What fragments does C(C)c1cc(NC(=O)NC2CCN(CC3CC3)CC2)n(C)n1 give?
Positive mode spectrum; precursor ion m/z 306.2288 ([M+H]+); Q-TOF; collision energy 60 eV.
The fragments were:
84.081 : 36 C5H10N+, 96.056 : 19 C4H6N3+, 98.072 : 36 C4H8N3+
111.078 : 22, 124.050 : 100 C5H6N3O+, 126.102 : 62 C6H12N3+
139.087 : 24 C7H11N2O+, 152.082 : 73 C7H10N3O+
CCS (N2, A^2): 181.1
